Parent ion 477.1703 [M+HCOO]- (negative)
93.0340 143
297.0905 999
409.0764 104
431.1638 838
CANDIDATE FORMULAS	C22H28N2O5S (+0.5 ppm), C15H23ClF2N10O (+1.9 ppm), C23H24N6OS (-2.6 ppm), C19H26F2N2O7 (+3.0 ppm), C16H31Cl2FN4O4 (+3.4 ppm); 91 CHNOPSFCl formulas within 5 ppm
FORMULA	C22H28N2O5S
PRECURSOR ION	C23H29N2O7S-
FRAGMENTS	431.1638 C22H27N2O5S-; 297.0905 C13H17N2O4S-; 93.0340 C6H5O-
NEUTRAL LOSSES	CH2O2 (formic acid from the adduct) to 431.1638
SMILES	COc1ccc(CCS(=O)(=O)NCC2CCN(C(=O)Oc3ccccc3)CC2)cc1
INSTRUMENT	Orbitrap ID-X
COLLISION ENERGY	NCE 15%
